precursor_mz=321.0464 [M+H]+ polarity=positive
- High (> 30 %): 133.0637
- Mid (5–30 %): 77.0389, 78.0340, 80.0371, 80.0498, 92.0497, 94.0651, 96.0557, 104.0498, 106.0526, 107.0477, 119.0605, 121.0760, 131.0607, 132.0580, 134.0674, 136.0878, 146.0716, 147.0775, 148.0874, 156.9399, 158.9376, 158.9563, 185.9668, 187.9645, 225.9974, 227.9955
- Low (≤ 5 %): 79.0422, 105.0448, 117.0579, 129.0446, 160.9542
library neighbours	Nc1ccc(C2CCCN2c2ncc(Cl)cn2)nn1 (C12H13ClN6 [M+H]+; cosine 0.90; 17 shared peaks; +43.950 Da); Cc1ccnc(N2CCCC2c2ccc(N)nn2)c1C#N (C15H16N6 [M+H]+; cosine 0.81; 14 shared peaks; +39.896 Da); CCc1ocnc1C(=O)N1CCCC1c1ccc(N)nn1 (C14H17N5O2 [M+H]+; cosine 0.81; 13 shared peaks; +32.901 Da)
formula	C12H13BrN6
smiles	Nc1ccc(C2CCCN2c2ncc(Br)cn2)nn1
instrument	Bruker timsTOF Pro 2
collision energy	60 eV
ccs	163.4
